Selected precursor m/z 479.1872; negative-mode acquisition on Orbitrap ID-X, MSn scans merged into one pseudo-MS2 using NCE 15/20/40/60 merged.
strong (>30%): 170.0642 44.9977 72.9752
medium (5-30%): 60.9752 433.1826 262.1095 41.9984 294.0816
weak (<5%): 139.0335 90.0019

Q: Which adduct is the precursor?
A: [M+HCOO]-
Q: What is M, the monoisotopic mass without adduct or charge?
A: 434.1889
Q: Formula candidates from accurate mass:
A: C23H26N6OS (+0.3 ppm), C12H26ClF3N10O2 (+2.1 ppm), C13H27N10O5P (-3.1 ppm); 87 CHNOPSFCl formulas within 5 ppm
Q: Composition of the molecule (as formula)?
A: C23H26N6OS
Q: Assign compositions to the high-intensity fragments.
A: 433.1826 C23H25N6OS-, 294.0816 C15H12N5S-, 262.1095 C15H12N5-, 170.0642 C8H12NOS-, 90.0019 C2H4NOS-, 72.9752 C2HOS-, 41.9984 CNO-
Q: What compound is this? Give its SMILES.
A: n12ccn3c(SCC(=O)NC4CCCCC4)nnc3c1cc(-c1ccc(C)c(C)c1)n2
Q: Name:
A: N-CYCLOHEXYL-2-{[9-(3,4-DIMETHYLPHENYL)PYRAZOLO[1,5-A][1,2,4]TRIAZOLO[3,4-C]PYRAZIN-3-YL]SULFANYL}ACETAMIDE
